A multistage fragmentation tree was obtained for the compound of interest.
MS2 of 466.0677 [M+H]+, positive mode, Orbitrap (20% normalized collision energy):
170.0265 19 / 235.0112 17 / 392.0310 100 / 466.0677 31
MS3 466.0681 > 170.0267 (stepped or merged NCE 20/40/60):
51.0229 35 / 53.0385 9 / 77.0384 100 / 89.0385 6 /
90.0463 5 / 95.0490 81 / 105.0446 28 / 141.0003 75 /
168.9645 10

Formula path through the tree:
C21H25BrNO4S+ -(C14H17BrO2)-> C7H8NO2S+
{"formula": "C21H24BrNO4S", "smiles": "CCOC(=O)C1(Cc2ccccc2Br)CCN(S(=O)(=O)c2ccccc2)CC1"}
